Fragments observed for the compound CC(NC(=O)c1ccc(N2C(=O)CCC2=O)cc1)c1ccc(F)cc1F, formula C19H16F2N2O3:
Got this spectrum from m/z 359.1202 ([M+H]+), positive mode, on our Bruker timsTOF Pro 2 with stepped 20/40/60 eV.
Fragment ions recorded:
mz,intensity
359.120,7
219.077,70
202.050,17
176.071,18
148.076,5
141.052,100
132.045,3
129.045,2
121.045,28
120.045,8
101.039,30
94.065,2
92.050,2
75.023,4
CCS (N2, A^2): 189.9
